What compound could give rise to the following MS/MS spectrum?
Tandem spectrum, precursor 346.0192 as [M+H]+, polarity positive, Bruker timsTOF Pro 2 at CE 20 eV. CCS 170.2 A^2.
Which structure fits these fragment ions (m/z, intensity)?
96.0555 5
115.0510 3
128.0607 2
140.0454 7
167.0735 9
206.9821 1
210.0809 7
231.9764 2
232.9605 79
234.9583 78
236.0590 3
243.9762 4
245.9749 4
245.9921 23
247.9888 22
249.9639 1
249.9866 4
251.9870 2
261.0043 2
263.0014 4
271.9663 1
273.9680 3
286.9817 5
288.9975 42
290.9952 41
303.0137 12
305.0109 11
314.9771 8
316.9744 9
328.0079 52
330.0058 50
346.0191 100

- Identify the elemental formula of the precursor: C15H13BrN3O2+
- Neutral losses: H2O (water) to 328.0079; CH5N (methylamine) to 314.9771
- What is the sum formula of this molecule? C15H12BrN3O2
- What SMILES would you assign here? CNC(=O)Cc1noc(-c2cc(Br)cc3ccccc23)n1
